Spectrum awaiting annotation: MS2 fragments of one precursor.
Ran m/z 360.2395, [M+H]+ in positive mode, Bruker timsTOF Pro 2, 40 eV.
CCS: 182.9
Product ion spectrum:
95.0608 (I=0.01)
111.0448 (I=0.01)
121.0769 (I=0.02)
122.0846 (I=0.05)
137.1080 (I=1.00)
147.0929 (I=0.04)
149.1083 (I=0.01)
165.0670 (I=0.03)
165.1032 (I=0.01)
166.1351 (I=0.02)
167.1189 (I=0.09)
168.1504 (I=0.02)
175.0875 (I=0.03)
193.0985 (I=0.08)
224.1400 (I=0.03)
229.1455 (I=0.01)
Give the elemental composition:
C19H29N5O2
Molecular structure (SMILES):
CN(Cc1cc(C(C)(C)C)[nH]n1)C(=O)C1CCCOC1c1ccnn1C
Which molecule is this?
(2R,3R)-N-[(5-tert-butyl-1H-pyrazol-3-yl)methyl]-N-methyl-2-(1-methyl-1H-pyrazol-5-yl)oxane-3-carboxamide
